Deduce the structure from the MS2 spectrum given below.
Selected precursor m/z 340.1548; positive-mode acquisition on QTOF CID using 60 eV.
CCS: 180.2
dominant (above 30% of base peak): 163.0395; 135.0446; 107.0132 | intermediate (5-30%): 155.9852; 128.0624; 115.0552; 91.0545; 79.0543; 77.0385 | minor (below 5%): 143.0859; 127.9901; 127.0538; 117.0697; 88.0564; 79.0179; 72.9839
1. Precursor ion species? [M+H]+
2. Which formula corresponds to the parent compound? C20H21NO4
3. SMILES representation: O=C(c1ccc2c(c1)OCCO2)N1CC(O)C(Cc2ccccc2)C1
4. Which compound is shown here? rac-(3R,4S)-4-benzyl-1-(2,3-dihydro-1,4-benzodioxine-6-carbonyl)pyrrolidin-3-ol
